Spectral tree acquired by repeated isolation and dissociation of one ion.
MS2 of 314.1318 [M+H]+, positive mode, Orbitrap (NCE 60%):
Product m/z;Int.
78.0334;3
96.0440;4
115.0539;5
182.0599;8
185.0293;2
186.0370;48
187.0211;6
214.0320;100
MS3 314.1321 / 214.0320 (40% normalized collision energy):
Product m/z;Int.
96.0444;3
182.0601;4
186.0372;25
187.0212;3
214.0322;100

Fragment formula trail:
C17H20N3OS+, minus C5H12N2 gives C12H8NOS+
- Neutral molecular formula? C17H19N3OS
- Identified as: 1-methyl-4-{[2-(phenylsulfanyl)-3-pyridinyl]carbonyl}piperazine
- Suggested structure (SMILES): CN1CCN(C(=O)c2cccnc2Sc2ccccc2)CC1
